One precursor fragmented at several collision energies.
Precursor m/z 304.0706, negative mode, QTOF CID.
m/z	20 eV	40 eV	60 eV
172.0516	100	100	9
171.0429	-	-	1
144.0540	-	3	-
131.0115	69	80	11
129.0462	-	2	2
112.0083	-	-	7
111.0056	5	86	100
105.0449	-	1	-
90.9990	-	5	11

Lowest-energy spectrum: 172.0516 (C9H6N3O-) on top. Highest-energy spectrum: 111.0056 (C6HF2-) on top.
1. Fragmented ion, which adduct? [M-H]-
2. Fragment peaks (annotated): 172.0516 C9H6N3O-, 131.0115 C6H2F3-, 111.0056 C6HF2-, 90.9990 C6F-
3. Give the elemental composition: C15H10F3N3O
4. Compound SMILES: Cc1cc(NC(=O)c2c(F)ccc(F)c2F)cc2[nH]ncc12
